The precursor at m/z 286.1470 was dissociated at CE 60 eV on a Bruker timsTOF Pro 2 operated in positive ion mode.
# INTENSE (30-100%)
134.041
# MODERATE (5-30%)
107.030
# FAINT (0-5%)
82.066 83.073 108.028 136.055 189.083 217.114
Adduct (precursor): [M+H]+. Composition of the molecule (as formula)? C15H16FN5. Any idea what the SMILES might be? N#Cc1ccc(F)cc1CN1CCCCC1c1nc[nH]n1.
